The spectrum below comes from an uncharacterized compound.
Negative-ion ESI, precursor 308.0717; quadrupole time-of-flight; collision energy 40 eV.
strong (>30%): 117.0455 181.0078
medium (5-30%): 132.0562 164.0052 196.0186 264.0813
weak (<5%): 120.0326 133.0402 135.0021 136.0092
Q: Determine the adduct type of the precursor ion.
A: [M-H]-
Q: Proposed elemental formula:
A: C13H15N3O4S
Q: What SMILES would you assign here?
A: Cc1ncc(S(=O)(=O)N2CC(C)C(C(=O)O)C2)cc1C#N
